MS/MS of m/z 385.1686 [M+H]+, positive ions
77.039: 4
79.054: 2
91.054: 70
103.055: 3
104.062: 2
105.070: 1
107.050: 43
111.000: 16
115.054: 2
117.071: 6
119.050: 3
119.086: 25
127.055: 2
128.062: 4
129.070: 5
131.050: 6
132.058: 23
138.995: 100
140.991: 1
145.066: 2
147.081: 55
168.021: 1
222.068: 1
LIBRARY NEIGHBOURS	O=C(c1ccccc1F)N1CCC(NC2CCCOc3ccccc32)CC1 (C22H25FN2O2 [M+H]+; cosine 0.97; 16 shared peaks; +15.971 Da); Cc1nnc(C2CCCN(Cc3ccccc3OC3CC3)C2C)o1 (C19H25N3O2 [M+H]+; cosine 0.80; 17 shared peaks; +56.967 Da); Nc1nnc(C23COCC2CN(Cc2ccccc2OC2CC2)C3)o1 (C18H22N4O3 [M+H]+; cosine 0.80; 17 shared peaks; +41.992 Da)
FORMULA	C22H25ClN2O2
DIAGNOSTIC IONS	91.054 = benzyl/tropylium, 77.039 = phenyl
SMILES	O=C(c1ccccc1Cl)N1CCC(NC2CCCOc3ccccc32)CC1
INSTRUMENT	Bruker timsTOF Pro 2
COLLISION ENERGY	60 eV
CCS	184.8
